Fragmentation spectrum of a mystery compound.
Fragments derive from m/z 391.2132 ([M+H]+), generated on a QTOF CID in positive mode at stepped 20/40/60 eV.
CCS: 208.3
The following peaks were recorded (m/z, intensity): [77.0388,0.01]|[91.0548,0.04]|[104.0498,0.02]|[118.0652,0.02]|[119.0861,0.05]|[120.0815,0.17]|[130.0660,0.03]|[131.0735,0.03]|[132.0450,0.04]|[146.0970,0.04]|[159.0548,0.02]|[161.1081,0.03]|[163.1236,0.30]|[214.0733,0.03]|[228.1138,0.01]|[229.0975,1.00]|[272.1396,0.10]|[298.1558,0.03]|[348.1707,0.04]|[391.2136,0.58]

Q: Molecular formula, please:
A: C23H26N4O2
Q: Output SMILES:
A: CC(C)c1cccc(-n2cc(O)c(C(=O)N3CCN(c4ccccc4)CC3)n2)c1
